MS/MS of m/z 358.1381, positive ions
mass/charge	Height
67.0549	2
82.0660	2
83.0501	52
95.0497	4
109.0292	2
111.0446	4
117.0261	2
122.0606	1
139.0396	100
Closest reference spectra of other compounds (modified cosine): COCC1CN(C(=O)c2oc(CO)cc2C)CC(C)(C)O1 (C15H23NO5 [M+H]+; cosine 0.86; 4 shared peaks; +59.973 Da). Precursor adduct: [M+H]+. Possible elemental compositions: C13H28ClN3O2S2 (-0.9 ppm), C16H18F3N3O3 (+2.2 ppm), C12H22F6NO2P (+4.4 ppm), C11H19ClF3N7O (+4.6 ppm), C9H21F2N9S2 (-5.9 ppm); 76 CHNOPSFCl formulas within 10 ppm. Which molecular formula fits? C16H18F3N3O3. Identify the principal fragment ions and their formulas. 139.0396 C7H7O3+; 111.0446 C6H7O2+; 95.0497 C6H7O+; 83.0501 C5H7O+. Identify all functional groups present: amide; alcohol; piperidine; furan; pyrazole; trifluoromethyl. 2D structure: Cc1cc(CO)oc1C(=O)N1CCC(n2ccc(C(F)(F)F)n2)CC1. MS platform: Bruker timsTOF Pro 2. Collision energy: 60 eV. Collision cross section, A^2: 173.0.
